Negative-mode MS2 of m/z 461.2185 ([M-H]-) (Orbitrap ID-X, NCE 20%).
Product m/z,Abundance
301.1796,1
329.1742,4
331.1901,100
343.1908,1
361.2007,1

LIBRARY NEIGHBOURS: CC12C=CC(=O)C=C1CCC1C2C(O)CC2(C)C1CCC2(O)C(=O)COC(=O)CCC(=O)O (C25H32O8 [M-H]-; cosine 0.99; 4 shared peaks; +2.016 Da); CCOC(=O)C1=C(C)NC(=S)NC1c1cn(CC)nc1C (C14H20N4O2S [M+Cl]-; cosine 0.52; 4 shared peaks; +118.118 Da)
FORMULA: C25H34O8
FRAGMENTS: 331.1901 C20H27O4-; 329.1742 C20H25O4-
CLASS: Lipids and lipid-like molecules > Steroids and steroid derivatives > Pregnane steroids
GROUPS: carboxylic acid; ester; ketone; alcohol; steroid-type tetracycle
NAME: hydrocortisone hemisuccinate
SMILES: CC12CCC(=O)C=C1CCC1C2C(O)CC2(C)C1CCC2(O)C(=O)COC(=O)CCC(=O)O
